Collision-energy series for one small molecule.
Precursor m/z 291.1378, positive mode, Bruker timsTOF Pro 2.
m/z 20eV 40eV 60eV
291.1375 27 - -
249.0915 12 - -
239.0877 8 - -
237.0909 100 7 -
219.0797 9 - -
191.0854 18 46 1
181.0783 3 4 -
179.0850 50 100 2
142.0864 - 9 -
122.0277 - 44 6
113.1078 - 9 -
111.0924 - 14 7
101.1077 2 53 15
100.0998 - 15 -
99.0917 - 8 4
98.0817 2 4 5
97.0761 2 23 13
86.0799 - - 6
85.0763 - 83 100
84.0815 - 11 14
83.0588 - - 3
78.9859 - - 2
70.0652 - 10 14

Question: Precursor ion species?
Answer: [M+H]+
Question: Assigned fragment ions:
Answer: 249.0915 C9H17N2O4S+, 237.0909 C8H17N2O4S+, 191.0854 C7H15N2O2S+, 179.0850 C6H15N2O2S+, 122.0277 C3H8NO2S+, 111.0924 C6H11N2+, 101.1077 C5H13N2+, 100.0998 C5H12N2+
Question: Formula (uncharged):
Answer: C12H22N2O4S
Question: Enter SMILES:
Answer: CC1CN(C(=O)COCC2CC2)CCN1S(C)(=O)=O
